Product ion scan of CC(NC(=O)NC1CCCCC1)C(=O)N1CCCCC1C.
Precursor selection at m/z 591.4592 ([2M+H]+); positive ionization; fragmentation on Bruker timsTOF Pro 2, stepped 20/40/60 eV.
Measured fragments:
MZ	Intensity	annotation
100.1128	321	C6H14N+
140.1435	35
171.1501	1000	C9H19N2O+
197.1314	99
296.2321	601	C16H30N3O2+
